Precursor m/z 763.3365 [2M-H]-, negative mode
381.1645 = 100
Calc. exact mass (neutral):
382.1729
What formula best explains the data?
C17H21F3N6O
Instrument:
Bruker timsTOF Pro 2
CE:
40 eV
Collision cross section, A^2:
268.6
